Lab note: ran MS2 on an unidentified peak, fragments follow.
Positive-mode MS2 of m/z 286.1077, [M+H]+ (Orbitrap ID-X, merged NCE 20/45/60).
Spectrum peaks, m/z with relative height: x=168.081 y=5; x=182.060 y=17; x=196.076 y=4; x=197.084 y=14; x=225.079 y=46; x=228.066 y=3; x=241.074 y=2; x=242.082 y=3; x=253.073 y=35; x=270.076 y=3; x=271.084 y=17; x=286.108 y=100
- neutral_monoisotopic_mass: 285.1001
- Give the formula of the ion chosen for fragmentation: C16H16NO4+
- Formula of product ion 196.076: C13H10NO+
- What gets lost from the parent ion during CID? CH3 (a methyl radical) to 271.084
- Based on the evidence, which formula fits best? C16H15NO4
- Degree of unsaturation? 10
- Chemotaxonomic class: Quinolines and derivatives / Benzoquinolines
- Predicted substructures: phenol; methoxy; benzene ring; pyridine
- Molecular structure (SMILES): COc1cc2c(c(OC)c1O)c(=O)c1ccccc1n2C
- Name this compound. 1,3-dimethoxy-2-hydroxy-10-methyl-9(10h)-acridinone
